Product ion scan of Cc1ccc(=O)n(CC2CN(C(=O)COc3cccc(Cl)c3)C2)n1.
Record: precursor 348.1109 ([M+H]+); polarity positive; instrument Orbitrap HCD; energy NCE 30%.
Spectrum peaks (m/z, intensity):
42.0338 3 C2H4N+
70.0650 19 C4H8N+
82.0650 30 C5H8N+
111.0552 65 C5H7N2O+
111.0679 10 C6H9NO+
123.0552 7 C6H7N2O+
135.0916 23 C8H11N2+
141.0103 7 C7H6ClO+
149.0710 7 C8H9N2O+
151.0866 23 C8H11N2O+
163.0866 100 C9H11N2O+
181.0973 17
193.0416 6
210.0682 5 C11H13ClNO+
238.0632 85 C12H13ClNO2+
348.1107 48 C17H19ClN3O3+
